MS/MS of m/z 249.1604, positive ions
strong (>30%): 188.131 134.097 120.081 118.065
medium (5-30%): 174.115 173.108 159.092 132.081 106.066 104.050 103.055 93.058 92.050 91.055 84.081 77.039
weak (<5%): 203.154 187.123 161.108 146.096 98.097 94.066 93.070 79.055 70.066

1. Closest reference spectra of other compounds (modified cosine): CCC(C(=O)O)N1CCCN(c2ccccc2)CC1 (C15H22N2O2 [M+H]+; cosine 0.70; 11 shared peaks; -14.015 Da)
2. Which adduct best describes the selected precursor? [M+H]+
3. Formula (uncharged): C14H20N2O2
4. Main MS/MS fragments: 134.097 C9H12N+, 120.081 C8H10N+, 118.065 C8H8N+
5. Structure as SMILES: CC(C(=O)O)N1CCN(c2ccccc2)C(C)C1
6. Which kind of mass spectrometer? Bruker timsTOF Pro 2
7. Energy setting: 40 eV
8. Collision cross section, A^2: 155.3
